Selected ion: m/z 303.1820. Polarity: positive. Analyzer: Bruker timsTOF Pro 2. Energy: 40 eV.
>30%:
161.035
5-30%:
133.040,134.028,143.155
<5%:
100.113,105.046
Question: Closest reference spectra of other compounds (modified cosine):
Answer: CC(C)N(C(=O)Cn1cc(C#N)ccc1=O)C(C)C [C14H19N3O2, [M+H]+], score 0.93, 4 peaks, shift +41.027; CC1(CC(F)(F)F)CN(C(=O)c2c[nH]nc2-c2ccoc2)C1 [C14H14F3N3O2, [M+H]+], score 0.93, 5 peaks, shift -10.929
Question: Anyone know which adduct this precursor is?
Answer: [M+H]+
Question: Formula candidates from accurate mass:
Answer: C16H22N4O2 (+1.5 ppm), C13H26ClF3N2 (+3.5 ppm), C14H27N2O3P (-4.0 ppm), C15H26O6 (+5.9 ppm); 16 CHNOPSFCl formulas within 10 ppm
Question: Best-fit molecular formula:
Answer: C16H22N4O2
Question: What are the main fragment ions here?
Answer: 161.035 C8H5N2O2+, 143.155 C8H19N2+, 133.040 C7H5N2O+, 100.113 C6H14N+
Question: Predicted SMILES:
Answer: CCC1CN(C)CCCN1C(=O)c1cc(-c2ccoc2)n[nH]1
Question: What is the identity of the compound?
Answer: 2-ethyl-1-[3-(furan-3-yl)-1H-pyrazole-5-carbonyl]-4-methyl-1,4-diazepane
